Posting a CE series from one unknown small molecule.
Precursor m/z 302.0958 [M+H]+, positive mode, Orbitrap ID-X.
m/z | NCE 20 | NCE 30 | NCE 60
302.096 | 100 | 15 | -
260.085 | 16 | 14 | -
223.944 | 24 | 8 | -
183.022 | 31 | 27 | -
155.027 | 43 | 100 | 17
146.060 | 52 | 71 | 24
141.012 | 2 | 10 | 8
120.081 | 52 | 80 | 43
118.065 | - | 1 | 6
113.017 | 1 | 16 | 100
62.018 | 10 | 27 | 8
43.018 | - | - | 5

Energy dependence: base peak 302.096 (C15H16N3O2S+) at low CE -> 113.017 (C4H5N2S+) at high CE.
Can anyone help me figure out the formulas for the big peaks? 260.085 C13H14N3OS+, 183.022 C7H7N2O2S+, 155.027 C6H7N2OS+, 146.060 C9H8NO+, 141.012 C5H5N2OS+, 120.081 C8H10N+, 113.017 C4H5N2S+
What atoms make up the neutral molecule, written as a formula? C15H15N3O2S
SMILES: CC(=O)Nc1nc(CC(=O)N2CCc3ccccc32)cs1
